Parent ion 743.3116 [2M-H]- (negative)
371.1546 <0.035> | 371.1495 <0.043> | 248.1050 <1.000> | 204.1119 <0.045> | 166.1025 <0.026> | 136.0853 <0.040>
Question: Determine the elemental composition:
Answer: C19H21FN4O3
Question: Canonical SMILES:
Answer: O=C(Nc1cc(C2CCOCC2)[nH]n1)C1CC(=O)N(c2ccc(F)cc2)C1
Question: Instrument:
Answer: Bruker timsTOF Pro 2
Question: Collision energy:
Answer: 60 eV
Question: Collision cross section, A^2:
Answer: 275.4
